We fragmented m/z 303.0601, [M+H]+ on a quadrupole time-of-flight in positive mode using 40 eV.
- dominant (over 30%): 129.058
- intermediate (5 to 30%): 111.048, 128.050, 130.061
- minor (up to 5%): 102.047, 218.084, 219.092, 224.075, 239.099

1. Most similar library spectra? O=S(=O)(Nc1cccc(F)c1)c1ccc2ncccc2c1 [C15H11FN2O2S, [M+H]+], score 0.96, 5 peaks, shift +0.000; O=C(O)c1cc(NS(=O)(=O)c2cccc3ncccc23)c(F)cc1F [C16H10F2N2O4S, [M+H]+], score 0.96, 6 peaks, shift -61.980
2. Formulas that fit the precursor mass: C13H5F3N6 (+0.1 ppm), C15H11FN2O2S (+1.0 ppm), C23H7F (-1.2 ppm), C17H12ClFO2 (+6.1 ppm), C20H11ClO (+9.9 ppm); 66 CHNOPSFCl formulas within 10 ppm
3. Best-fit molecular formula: C15H11FN2O2S
4. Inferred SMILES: O=S(=O)(Nc1ccccc1F)c1cccc2ncccc12
